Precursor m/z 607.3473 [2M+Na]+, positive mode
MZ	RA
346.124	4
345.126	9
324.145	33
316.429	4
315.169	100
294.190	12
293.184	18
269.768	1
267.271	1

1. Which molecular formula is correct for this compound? C16H24N2O3
2. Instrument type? Bruker timsTOF Pro 2
3. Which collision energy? 20 eV
4. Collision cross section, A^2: 242.8
